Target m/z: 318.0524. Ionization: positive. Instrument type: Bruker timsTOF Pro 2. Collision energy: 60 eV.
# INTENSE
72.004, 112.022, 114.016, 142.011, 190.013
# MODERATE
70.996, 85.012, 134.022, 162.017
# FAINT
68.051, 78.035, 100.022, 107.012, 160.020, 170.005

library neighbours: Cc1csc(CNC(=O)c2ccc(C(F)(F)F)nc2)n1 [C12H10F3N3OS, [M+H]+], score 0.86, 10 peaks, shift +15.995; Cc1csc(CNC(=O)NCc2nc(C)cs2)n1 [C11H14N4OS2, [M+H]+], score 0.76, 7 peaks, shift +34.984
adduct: [M+H]+
neutral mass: 317.0446
candidate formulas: C12H10F3N3O2S (+1.7 ppm), C9H9ClFN7O3 (+3.7 ppm), C14H11N3O4S (-6.0 ppm); 73 CHNOPSFCl formulas within 10 ppm
formula: C12H10F3N3O2S
fragments: 134.022 C5H3F3N+, 107.012 C6H3O2+
smiles: Cc1csc(CNC(=O)c2ccc(C(F)(F)F)[nH]c2=O)n1
